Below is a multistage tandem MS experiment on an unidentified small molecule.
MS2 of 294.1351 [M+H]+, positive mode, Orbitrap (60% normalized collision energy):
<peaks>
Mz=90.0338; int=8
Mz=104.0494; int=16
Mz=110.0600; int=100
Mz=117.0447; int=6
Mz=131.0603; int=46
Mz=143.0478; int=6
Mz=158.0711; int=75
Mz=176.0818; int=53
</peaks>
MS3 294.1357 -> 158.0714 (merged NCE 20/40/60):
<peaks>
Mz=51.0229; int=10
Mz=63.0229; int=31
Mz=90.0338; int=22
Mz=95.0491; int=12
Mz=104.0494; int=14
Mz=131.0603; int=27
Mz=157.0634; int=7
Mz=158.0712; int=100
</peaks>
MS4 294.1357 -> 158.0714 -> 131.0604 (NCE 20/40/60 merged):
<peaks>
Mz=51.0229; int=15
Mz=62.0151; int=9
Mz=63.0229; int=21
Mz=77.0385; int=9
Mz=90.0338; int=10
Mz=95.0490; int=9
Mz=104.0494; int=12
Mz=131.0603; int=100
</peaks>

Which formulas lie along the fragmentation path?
C16H16N5O+ -(C7H8N2O)-> C9H8N3+ -(CHN)-> C8H7N2+
Q: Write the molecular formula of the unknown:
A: C16H15N5O
Q: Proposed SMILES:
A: Cc1cc(NC(=O)c2cncc(-c3cnn(C)c3)c2)ccn1
